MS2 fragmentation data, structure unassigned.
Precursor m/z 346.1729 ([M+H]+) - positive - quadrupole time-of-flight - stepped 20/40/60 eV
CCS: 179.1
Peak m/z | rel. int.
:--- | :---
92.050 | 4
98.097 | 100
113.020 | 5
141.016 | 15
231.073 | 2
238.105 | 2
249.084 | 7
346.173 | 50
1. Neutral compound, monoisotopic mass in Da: 345.1653
2. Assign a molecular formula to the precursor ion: C19H22F2N3O+
3. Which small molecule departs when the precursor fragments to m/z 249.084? C6H11N
4. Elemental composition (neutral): C19H21F2N3O
5. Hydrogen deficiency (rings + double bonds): 10
6. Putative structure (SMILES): O=C(c1ccc(F)c(F)c1)N(Cc1ccccn1)C1CCCNCC1
